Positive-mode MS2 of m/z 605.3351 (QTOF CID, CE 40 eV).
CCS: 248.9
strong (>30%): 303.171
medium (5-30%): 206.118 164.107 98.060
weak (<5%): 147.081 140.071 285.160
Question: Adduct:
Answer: [2M+H]+
Question: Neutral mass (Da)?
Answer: 302.1630
Question: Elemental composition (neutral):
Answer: C17H22N2O3
Question: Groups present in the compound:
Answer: amide, lactam, benzene ring
Question: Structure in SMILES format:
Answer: Cc1cccc2c1OCC(NC(=O)CC1CCCC(=O)N1)C2
Question: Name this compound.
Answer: N-(8-methyl-3,4-dihydro-2H-1-benzopyran-3-yl)-2-(6-oxopiperidin-2-yl)acetamide
